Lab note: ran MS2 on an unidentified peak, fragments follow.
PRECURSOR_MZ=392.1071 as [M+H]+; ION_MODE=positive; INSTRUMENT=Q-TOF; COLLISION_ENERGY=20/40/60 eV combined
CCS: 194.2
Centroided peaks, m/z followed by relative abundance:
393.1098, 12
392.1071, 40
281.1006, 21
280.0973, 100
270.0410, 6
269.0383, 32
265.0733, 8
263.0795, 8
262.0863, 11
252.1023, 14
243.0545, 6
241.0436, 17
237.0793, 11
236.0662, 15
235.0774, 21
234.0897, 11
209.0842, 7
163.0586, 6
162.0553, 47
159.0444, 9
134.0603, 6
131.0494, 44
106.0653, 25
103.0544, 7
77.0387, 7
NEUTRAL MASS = 391.0991
DIAGNOSTIC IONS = 77.0387 = phenyl
FORMULA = C21H17N3O3S
RDBE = 15
SMILES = Cc1ccc(NC(=O)c2oc3ccccc3c2CSc2ncccn2)c(O)c1
